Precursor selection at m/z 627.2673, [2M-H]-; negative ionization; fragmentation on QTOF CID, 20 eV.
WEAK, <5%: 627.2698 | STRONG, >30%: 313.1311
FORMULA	C16H18N4O3
FRAGMENTS	313.1311 C16H17N4O3-
